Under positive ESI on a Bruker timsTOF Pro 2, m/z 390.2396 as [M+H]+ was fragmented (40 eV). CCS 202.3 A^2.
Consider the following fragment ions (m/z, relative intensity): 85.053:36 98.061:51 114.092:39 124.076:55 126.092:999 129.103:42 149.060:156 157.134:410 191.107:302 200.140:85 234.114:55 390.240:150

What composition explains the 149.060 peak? C9H9O2+
Seeing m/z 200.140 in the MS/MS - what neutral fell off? C12H14O2
Which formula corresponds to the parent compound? C21H31N3O4
Putative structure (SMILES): CN(C(=O)NCC(C)(C)c1ccc2c(c1)OCCO2)C1CCN2CCOC1C2
